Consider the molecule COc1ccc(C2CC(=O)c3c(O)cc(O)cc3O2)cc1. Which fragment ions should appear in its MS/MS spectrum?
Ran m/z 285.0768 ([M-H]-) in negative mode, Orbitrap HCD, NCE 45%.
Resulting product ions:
strong (>30%): 136.0163 151.0034 164.0112
medium (5-30%): 63.0236 65.0029 83.0135 107.0135 108.0214 175.0761 243.0656 270.0525 285.0761
weak (<5%): 186.0319 201.0553 228.0422
